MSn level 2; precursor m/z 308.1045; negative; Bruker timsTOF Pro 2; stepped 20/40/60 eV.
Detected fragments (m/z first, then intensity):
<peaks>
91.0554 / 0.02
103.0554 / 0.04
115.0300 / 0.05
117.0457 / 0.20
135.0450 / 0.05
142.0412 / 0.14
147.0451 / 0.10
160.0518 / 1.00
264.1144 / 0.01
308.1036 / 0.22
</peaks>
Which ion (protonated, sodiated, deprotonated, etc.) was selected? [M-H]-
Formula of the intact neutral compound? C17H15N3O3
Structural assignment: O=C(O)c1ccc(CCNC(=O)c2cccc3cn[nH]c23)cc1
Annotated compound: 4-{2-[(1H-indazol-7-yl)formamido]ethyl}benzoic acid
